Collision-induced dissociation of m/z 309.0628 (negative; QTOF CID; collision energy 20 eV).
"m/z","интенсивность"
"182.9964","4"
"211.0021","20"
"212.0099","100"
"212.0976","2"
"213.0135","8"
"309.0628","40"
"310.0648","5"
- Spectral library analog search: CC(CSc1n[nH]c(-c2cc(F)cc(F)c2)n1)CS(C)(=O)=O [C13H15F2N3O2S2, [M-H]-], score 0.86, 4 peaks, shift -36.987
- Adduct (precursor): [M-H]-
- Calc. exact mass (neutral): 310.0700
- Molecular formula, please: C13H12F2N4OS
- Write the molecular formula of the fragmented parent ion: C13H11F2N4OS-
- Proposed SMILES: c1c(F)cc(F)cc1-c1nc(SC2CCN(C)C2=O)n[nH]1
